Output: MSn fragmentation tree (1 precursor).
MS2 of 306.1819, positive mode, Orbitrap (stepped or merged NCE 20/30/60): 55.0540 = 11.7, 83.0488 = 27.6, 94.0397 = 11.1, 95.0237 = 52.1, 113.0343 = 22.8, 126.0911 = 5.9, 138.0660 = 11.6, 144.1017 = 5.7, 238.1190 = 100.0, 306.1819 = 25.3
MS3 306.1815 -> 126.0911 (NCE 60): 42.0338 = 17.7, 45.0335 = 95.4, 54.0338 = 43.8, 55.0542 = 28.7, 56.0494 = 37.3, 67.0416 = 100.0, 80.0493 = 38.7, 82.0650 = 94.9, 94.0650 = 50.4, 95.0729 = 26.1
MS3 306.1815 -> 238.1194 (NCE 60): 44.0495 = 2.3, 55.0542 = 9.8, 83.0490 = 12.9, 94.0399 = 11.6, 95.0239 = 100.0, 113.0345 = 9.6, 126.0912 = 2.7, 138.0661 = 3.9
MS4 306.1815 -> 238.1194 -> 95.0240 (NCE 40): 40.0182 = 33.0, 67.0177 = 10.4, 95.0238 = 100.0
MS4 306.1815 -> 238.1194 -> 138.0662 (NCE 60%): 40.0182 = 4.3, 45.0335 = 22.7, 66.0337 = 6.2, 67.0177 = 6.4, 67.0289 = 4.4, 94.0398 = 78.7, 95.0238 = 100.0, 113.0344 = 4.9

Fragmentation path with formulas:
C16H24N3O3+ -(C9H12N2O2)-> C7H12NO+
C16H24N3O3+ -(C5H8)-> C11H16N3O3+ -(C7H13NO2)-> C4H3N2O+
C16H24N3O3+ -(C5H8)-> C11H16N3O3+ -(C5H8O2)-> C6H8N3O+
1. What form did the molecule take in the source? [M+H]+
2. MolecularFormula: C16H23N3O3
3. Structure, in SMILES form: O=C(c1ccnn1C1CCCC1)N1CCOCC12CCOC2
